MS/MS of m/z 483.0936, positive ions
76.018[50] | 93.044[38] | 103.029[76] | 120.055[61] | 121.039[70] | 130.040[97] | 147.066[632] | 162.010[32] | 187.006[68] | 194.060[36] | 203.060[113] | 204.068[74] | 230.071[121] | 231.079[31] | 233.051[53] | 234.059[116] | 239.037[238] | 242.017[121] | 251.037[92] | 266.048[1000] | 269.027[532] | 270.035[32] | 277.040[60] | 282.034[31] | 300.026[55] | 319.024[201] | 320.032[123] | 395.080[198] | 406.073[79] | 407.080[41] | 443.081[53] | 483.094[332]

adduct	[M+H]+
candidate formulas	C23H14ClF3N6O (-1.3 ppm), C15H23N4O10PS (-1.9 ppm), C14H15F5N10S2 (+4.3 ppm), C14H15F4N8O5P (+5.0 ppm); 247 CHNOPSFCl formulas within 5 ppm
formula	C23H14ClF3N6O
fragments	395.080 C22H12ClN6+; 319.024 C16H7ClF3N2+; 266.048 C15H9ClN3+; 251.037 C15H8ClN2+; 239.037 C14H8ClN2+; 203.060 C14H7N2+; 147.066 C7H7N4+; 130.040 C7H4N3+
groups	benzene ring; pyridine; pyrimidine; trifluoromethyl; aryl chloride
smiles	[O-][n+]1cccc(-c2nc3c(Cl)cccc3cc2C(Nc2ncnc3cccnc23)C(F)(F)F)c1
name	Seletalisib
instrument	Orbitrap ID-X, MSn scans merged into one pseudo-MS2
collision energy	NCE 20/40/45/60 merged
